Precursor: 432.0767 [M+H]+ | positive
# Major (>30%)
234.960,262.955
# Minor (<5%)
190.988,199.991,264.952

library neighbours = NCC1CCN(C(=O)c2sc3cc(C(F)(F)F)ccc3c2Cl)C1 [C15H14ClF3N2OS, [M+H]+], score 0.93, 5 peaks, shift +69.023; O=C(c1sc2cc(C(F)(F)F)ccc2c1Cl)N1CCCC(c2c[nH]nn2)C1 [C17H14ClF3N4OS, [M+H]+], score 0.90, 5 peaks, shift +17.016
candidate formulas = C12H14ClN9O7 (-2.4 ppm), C18H17ClF3N3O2S (+2.8 ppm), C18H11F2N5O6 (+3.9 ppm), C15H21ClF2NO7P (-4.2 ppm); 286 CHNOPSFCl formulas within 10 ppm
formula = C18H17ClF3N3O2S
fragments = 262.955 C10H3ClF3OS+, 234.960 C9H3ClF3S+
smiles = FC(F)(F)c1ccc2c(Cl)c(C(=O)N3CCCC(N4CCNC4=O)C3)sc2c1
name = 1-{1-[3-chloro-6-(trifluoromethyl)-1-benzothiophene-2-carbonyl]piperidin-3-yl}imidazolidin-2-one
instrument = Bruker timsTOF Pro 2
collision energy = 60 eV
ccs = 193.0
